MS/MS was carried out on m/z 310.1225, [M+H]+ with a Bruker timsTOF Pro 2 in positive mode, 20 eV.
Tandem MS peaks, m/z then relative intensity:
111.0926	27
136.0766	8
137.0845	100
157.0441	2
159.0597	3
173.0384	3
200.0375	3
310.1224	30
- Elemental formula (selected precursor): C14H20N3O3S+
- For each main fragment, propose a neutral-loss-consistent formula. 137.0845 C8H11NO+; 136.0766 C8H10NO+; 111.0926 C6H11N2+
- what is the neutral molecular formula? C14H19N3O3S
- From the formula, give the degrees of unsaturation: 7
- Structure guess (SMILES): CCn1cc(S(=O)(=O)Nc2ccc(C)c(O)c2C)nc1C
